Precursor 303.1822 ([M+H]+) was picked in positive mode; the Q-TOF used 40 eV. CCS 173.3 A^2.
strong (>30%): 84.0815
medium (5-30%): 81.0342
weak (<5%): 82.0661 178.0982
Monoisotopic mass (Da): 302.1743. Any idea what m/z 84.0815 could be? C5H10N+. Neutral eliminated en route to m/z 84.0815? C11H13N3O2. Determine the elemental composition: C16H22N4O2. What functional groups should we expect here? amide, secondary amine, piperidine, furan, pyrazole. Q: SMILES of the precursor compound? CCN(Cc1ccoc1)C(=O)c1ccn(C2CCCNC2)n1.
